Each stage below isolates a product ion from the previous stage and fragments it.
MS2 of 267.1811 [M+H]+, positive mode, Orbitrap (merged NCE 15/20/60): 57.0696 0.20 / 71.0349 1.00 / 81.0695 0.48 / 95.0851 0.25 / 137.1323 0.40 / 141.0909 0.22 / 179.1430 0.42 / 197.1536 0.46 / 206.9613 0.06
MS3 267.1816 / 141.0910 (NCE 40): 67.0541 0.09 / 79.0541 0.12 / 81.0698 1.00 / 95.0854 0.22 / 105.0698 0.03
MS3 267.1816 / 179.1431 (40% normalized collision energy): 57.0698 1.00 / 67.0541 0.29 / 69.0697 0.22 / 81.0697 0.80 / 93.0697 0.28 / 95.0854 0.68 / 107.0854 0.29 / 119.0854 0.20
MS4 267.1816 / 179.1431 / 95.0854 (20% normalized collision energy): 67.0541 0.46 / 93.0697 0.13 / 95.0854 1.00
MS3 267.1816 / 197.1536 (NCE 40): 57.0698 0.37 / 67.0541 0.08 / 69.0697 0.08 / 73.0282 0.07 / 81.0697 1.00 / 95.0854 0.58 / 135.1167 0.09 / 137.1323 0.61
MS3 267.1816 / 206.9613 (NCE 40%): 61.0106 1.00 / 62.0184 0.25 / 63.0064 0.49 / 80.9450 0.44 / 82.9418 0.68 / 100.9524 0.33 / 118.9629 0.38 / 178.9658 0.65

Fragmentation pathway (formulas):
C13H23N4O2+, minus C5H10N4 gives C8H13O2+
C13H23N4O2+, minus CH4N4O gives C12H19O+, minus C5H8O gives C7H11+
C13H23N4O2+, minus CH2N4 gives C12H21O2+
Q: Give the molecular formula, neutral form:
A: C13H22N4O2
Q: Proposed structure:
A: CC(C)(C)C1CCC(CC(=O)O)(n2cnnn2)CC1
